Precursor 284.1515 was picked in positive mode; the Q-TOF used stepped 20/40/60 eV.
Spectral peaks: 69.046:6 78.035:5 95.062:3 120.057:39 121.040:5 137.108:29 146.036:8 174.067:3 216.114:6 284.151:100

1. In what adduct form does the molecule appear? [M+H]+
2. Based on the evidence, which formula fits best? C15H17N5O
3. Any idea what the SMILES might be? CC(C)CC(c1nc(-c2ccncc2)no1)n1ccnc1
